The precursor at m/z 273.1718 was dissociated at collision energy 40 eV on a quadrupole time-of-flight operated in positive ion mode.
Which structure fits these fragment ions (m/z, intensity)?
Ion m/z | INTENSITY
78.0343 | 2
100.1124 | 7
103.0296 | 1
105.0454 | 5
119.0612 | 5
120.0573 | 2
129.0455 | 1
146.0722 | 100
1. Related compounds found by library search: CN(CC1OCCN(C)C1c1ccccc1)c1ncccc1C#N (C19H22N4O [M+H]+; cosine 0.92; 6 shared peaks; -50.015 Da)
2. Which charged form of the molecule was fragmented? [M+H]+
3. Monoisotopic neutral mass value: 272.1637
4. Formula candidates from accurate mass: C15H20N4O (+3.0 ppm), C14H25ClN2O (-3.7 ppm), C15H28S2 (+4.7 ppm), C10H20F4N4 (+7.8 ppm), C12H24N4OS (-9.4 ppm); 11 CHNOPSFCl formulas within 10 ppm
5. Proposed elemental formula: C15H20N4O
6. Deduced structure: CC(Nc1ncccc1C#N)C(=O)N1CCCCC1C
